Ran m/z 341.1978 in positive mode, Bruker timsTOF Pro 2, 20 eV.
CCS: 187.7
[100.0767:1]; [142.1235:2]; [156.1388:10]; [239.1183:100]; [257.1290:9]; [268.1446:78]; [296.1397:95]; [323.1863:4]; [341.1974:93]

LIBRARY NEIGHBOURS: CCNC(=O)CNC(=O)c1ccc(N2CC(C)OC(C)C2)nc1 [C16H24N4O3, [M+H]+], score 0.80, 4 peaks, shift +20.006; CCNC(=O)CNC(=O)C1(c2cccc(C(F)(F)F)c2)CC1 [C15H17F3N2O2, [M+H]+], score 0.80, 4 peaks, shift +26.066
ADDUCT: [M+H]+
FORMULA: C19H24N4O2
PRECURSOR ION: C19H25N4O2+
FRAGMENTS: 323.1863 C19H23N4O+; 296.1397 C17H18N3O2+; 268.1446 C16H18N3O+; 239.1183 C15H15N2O+
NEUTRAL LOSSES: H2O (water) to 323.1863; C2H7N (dimethylamine or ethylamine) to 296.1397
SMILES: CCNC(=O)CNC(=O)c1nc(-c2ccccc2)n2c1CCCCC2
